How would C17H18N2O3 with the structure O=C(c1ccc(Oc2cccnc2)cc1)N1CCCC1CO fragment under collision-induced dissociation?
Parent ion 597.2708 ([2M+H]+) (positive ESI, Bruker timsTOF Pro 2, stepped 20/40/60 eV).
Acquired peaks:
above 30% of base peak:
198.0551 [C12H8NO2+], 299.1387 [C17H19N2O3+]
CCS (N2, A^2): 240.1
